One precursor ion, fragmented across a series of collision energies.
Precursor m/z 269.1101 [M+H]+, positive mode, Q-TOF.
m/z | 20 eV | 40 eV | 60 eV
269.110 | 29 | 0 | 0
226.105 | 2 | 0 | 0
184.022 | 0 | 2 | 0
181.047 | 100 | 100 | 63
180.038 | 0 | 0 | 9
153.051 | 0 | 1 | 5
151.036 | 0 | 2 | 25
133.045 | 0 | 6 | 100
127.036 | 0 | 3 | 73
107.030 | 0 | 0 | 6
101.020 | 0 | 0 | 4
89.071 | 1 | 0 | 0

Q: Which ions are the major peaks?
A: 181.047 C10H7F2O+; 151.036 C9H5F2+; 127.036 C7H5F2+
Q: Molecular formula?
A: C13H14F2N2O2
Q: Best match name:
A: 10-ethyl-4,6-difluoro-9-methyl-8-oxa-10,12-diazatricyclo[7.3.1.0,2,7]trideca-2,4,6-trien-11-one
Q: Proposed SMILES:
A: CCN1C(=O)NC2CC1(C)Oc1c(F)cc(F)cc12
